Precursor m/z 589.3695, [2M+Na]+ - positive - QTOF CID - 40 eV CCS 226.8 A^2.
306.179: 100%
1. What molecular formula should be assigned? C14H25N3O3
2. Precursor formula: C28H50N6NaO6+
3. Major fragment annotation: 306.179 C14H25N3NaO3+
